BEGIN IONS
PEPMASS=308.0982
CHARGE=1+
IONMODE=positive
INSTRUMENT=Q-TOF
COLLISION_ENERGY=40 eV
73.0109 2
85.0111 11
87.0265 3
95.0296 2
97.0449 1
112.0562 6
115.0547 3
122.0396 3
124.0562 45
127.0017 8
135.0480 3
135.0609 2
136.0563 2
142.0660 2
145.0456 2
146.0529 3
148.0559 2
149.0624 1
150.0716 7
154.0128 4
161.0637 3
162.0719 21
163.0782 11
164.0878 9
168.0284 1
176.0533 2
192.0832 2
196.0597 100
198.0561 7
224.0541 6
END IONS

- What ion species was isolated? [M+H]+
- Mass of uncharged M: 307.0903
- Which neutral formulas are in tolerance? C15H18ClN3S (-0.2 ppm), C13H14FN5OS (+2.0 ppm), C12H13N5O5 (-2.4 ppm), C9H20ClF2N3O2S (-7.7 ppm), C17H16ClF2N (-9.8 ppm); 47 CHNOPSFCl formulas within 10 ppm
- Which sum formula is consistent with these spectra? C13H14FN5OS
- Determine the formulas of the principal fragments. 196.0597 C10H11FNS+, 164.0878 C10H11FN+, 162.0719 C10H9FN+, 124.0562 C7H7FN+, 85.0111 C4H5S+
- Record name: 1-(3-fluorophenyl)-3-[(1-methyl-1H-1,2,3,4-tetrazol-5-yl)sulfanyl]piperidin-2-one
- Annotation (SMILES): Cn1nnnc1SC1CCCN(c2cccc(F)c2)C1=O
